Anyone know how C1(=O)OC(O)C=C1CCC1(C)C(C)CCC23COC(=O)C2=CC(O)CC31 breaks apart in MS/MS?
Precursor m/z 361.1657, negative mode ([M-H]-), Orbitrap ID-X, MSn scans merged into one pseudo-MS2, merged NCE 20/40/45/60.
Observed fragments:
0-5%: 69.0343 [C4H5O-] / 317.1738 [C19H25O4-] | 5-30%: 83.0499 [C5H7O-] / 205.1226 [C13H17O2-] / 241.1587 [C17H21O-] / 287.1635 [C18H23O3-] | 30-100%: 243.1741 [C17H23O-] / 361.1628 [C20H25O6-]
